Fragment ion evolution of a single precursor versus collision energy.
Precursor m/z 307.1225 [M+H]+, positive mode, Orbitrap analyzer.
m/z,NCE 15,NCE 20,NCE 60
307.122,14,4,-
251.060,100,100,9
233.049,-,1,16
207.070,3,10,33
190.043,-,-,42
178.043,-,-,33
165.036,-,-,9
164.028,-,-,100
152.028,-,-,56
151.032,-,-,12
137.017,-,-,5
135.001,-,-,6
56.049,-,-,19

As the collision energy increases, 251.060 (C10H11N4O2S+) gives way to 164.028 (C7H6N3S+) as the dominant ion.
What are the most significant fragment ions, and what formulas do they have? 251.060 C10H11N4O2S+, 233.049 C10H9N4OS+, 207.070 C9H11N4S+, 190.043 C9H8N3S+, 178.043 C8H8N3S+, 164.028 C7H6N3S+, 152.028 C6H6N3S+, 56.049 C3H6N+. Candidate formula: C14H18N4O2S. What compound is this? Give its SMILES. CC(C)(C)OC(=O)NC1CN(c2ncnc3ccsc23)C1.
